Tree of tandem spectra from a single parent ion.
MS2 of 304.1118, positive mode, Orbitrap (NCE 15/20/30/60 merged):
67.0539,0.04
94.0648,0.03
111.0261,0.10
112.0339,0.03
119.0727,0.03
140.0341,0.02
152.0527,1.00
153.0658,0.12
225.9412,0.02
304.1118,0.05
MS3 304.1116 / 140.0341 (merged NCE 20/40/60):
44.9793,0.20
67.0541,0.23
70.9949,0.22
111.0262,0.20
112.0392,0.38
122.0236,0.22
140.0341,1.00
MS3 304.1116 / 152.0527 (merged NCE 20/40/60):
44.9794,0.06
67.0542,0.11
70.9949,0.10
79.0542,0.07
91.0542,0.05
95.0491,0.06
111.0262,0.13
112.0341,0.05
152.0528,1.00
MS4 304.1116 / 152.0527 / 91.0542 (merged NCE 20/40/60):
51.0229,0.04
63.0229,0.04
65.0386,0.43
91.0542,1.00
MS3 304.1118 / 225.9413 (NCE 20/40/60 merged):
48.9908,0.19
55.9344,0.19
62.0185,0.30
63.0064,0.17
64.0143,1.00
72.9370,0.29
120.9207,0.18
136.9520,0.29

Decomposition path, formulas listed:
C15H18N3O2S+, minus C7H8N2O2 gives C8H10NS+, minus CH3NS gives C7H7+
1. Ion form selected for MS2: [M+H]+
2. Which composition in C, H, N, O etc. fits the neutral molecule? C15H17N3O2S
3. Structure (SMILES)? CN(Cc1nc2c(s1)CCCC2)C(=O)c1ccc[nH]c1=O
